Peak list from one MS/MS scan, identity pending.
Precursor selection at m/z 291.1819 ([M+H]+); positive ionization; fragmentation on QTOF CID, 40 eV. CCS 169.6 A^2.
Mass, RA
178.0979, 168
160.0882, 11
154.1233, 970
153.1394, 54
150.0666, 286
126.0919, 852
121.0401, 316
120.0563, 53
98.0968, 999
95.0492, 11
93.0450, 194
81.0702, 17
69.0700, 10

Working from [M+H]+: M = 291.1819 - 1.0073 = 290.1746 Da.
Neutral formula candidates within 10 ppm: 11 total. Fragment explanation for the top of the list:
C15H22N4O2 +1.2 ppm, 100%
C12H23FN4O3 -2.7 ppm, 76%
C13H27N2O3P -4.5 ppm, 87%
C14H27ClN2O2 -5.1 ppm, 87%
Highest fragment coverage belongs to C15H22N4O2, which deviates by +1.2 ppm and has RDBE 7.
Explained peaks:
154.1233 C9H16NO+, loss of C6H7N3O
150.0666 C7H8N3O+, loss of C8H15NO
126.0919 C7H12NO+, loss of C8H11N3O
121.0401 C6H5N2O+, loss of C9H18N2O
98.0968 C6H12N+, loss of C9H11N3O2
Fragments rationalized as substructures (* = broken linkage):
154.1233 *CCCN1CCCCCC1=O
150.0666 *CNC(=O)c1cnc(C)cn1
126.0919 *CN1CCCCCC1=O
121.0401 *C(=O)c1cnc(C)cn1
The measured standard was 5-methyl-N-[3-(2-oxoazepan-1-yl)propyl]pyrazine-2-carboxamide (C15H22N4O2), SMILES Cc1cnc(C(=O)NCCCN2CCCCCC2=O)cn1.
